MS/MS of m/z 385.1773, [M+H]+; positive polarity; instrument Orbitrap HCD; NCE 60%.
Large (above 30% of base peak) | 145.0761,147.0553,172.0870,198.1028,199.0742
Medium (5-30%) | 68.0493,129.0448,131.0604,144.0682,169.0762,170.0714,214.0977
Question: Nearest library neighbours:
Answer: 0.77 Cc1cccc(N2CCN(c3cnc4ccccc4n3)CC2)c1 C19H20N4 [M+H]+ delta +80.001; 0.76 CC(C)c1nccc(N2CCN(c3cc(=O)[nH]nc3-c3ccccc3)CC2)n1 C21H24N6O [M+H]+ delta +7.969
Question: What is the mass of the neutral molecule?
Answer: 384.1699
Question: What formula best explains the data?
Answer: C22H20N6O
Question: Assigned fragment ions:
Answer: 198.1028 C12H12N3+, 172.0870 C10H10N3+, 145.0761 C9H9N2+
Question: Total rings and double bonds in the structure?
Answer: 16
Question: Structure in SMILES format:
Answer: O=c1cc(N2CCN(c3cnc4ccccc4n3)CC2)c(-c2ccccc2)n[nH]1
